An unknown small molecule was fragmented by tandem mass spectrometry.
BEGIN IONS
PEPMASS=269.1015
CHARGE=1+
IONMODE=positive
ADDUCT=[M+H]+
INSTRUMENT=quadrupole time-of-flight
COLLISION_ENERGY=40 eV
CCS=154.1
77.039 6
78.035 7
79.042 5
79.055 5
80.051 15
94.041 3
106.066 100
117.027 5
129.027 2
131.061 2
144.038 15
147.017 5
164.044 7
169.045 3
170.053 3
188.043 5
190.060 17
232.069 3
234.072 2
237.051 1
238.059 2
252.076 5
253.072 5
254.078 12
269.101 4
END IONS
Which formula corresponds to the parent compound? C12H11F3N4
Identify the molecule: N-[1-(pyridin-3-yl)ethyl]-4-(trifluoromethyl)pyrimidin-2-amine
Elucidated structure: CC(Nc1nccc(C(F)(F)F)n1)c1cccnc1
